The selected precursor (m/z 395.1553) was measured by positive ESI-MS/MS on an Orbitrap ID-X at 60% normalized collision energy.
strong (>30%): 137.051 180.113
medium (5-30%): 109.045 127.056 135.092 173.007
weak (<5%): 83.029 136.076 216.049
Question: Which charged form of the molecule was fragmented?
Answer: [M+H]+
Question: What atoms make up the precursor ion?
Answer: C18H24FN4O3S+
Question: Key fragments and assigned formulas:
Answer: 180.113 C9H14N3O+; 173.007 C7H6FO2S+; 109.045 C7H6F+
Question: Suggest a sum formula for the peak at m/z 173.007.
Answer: C7H6FO2S+
Question: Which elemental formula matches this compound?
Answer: C18H23FN4O3S
Question: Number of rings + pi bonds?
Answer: 9
Question: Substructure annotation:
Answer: sulfonamide, benzene ring, piperidine, pyrimidine, aryl fluoride
Question: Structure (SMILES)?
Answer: Cc1cc(S(=O)(=O)NCCOc2cc(N3CCCCC3)ncn2)ccc1F
